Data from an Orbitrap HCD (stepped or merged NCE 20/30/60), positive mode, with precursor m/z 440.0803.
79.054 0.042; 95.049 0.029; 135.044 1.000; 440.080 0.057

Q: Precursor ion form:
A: [M+H]+
Q: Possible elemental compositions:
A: C22H15ClFN3O4 (-1.1 ppm), C11H19F6NO8S (-1.2 ppm), C16H16ClFN7O3P (+1.2 ppm), C19H18FNO8S (-1.6 ppm); 146 CHNOPSFCl formulas within 5 ppm
Q: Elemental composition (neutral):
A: C22H15ClFN3O4
Q: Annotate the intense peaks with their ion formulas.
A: 135.044 C8H7O2+, 79.054 C6H7+
Q: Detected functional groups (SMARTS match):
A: benzene ring, pyridine, pyrimidine, aryl fluoride, aryl chloride
Q: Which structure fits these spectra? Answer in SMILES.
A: O=c1c2ncccc2n(Cc2c(F)cccc2Cl)c(=O)n1Cc1ccc2c(c1)OCO2
